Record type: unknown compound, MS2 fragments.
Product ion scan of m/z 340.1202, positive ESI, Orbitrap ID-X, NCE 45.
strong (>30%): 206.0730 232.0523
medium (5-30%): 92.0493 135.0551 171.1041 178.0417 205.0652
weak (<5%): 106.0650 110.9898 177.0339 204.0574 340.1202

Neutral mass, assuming [M+H]+: 340.1202 - 1.0073 = 339.1129 Da.
A 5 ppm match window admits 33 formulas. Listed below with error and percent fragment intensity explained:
C9H16ClF2N9O -1.5 ppm, 99%
C18H18N3O2P -2.2 ppm, 99%
C19H18ClN3O -2.7 ppm, 99%
C11H20Cl2FN7 -3.5 ppm, 83%
C14H15F2N5O3 -4.0 ppm, 99%
No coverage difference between C19H18ClN3O and C18H18N3O2P was observed; formula = C19H18ClN3O (-2.7 ppm, RDBE 12).
Fragment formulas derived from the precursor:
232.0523 C13H11ClNO+, loss of C6H8N2
206.0730 C12H13ClN+, loss of C7H6N2O
178.0417 C10H9ClN+, loss of C9H10N2O
135.0551 C7H7N2O+, loss of C12H12ClN
92.0493 C6H6N+, loss of C13H13ClN2O
Cleavage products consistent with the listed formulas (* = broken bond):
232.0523 *C(=O)c1cc(-c2ccc(Cl)cc2)cn1CC
206.0730 *c1cc(-c2ccc(Cl)cc2)cn1CC
178.0417 *c1cc(-c2ccc(Cl)cc2)cn1*
135.0551 *C(=O)NCc1cccnc1
Result: 4-(4-CHLOROPHENYL)-1-ETHYL-N-[(PYRIDIN-3-YL)METHYL]-1H-PYRROLE-2-CARBOXAMIDE | C19H18ClN3O | CCn1cc(-c2ccc(Cl)cc2)cc1C(=O)NCc1cccnc1
